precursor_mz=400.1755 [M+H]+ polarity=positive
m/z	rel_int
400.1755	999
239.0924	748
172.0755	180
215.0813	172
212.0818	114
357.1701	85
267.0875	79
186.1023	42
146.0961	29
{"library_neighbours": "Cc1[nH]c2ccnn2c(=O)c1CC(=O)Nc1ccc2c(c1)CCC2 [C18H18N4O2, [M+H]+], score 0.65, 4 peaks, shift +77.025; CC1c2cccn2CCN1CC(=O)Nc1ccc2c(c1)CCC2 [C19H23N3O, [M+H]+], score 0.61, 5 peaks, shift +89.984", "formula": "C23H21N5O2", "precursor_ion": "C23H22N5O2+", "smiles": "c1(=O)n(CC(=O)N2CCCc3ccccc32)nc2cc(-c3ccccc3)nc(C)n12", "instrument": "Orbitrap ID-X", "collision_energy": "NCE 20%"}
